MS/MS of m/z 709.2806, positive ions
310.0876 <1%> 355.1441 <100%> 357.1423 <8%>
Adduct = [2M+H]+
Neutral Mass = 354.1362
Formula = C15H22N4O4S
Instrument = Bruker timsTOF Pro 2
Collision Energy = 20 eV
Ccs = 250.2
